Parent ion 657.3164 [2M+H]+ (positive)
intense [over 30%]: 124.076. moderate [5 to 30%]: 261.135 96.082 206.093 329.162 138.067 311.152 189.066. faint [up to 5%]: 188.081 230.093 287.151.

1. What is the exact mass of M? 328.1535
2. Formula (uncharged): C17H20N4O3
3. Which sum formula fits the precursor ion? C34H41N8O6+
4. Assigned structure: C1(=O)CC(NC(=O)c2ccnc(NC(=O)C3CC3)c2)CN1C1CC1
5. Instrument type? Bruker timsTOF Pro 2
6. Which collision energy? 60 eV
7. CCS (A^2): 247.2
